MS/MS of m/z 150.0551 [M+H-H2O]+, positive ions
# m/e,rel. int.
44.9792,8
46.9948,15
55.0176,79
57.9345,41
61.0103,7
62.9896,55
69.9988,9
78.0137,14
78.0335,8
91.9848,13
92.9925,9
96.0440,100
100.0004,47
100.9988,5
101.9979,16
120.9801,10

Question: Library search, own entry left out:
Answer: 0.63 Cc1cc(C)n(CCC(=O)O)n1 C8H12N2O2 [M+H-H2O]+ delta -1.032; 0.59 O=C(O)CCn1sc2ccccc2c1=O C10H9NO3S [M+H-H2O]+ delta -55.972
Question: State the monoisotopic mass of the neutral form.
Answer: 167.0582
Question: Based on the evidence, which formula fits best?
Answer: C8H9NO3
Question: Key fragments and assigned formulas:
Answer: 96.0440 C5H6NO+, 78.0335 C5H4N+, 55.0176 C3H3O+
Question: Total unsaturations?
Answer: 5
Question: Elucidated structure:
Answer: O=C(O)CCn1ccccc1=O
Question: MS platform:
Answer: Orbitrap ID-X
Question: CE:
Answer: 60% (normalized)
